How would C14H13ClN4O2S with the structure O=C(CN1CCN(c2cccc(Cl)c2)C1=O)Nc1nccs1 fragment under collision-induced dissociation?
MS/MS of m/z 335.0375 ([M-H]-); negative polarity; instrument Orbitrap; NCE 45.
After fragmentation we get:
30-100%: 99.0016 | 5-30%: 277.0487 / 71.9908 / 65.0139 | 0-5%: 335.0367 / 209.0477 / 182.0385
